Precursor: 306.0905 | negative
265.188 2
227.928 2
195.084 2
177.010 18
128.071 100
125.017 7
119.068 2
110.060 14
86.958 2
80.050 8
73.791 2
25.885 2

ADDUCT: [M-H]-
FORMULA: C16H18ClNO3
PRECURSOR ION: C16H17ClNO3-
FRAGMENTS: 177.010 C10H6ClO-, 128.071 C6H10NO2-, 125.017 C7H6Cl-, 110.060 C6H8NO-, 80.050 C5H6N-
GROUPS: carboxylic acid, amide, benzene ring, aryl chloride
SMILES: O=C(O)C1CCC(NC(=O)C2CC2c2ccc(Cl)cc2)C1
INSTRUMENT: Bruker timsTOF Pro 2
COLLISION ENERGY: 60 eV
CCS: 177.3
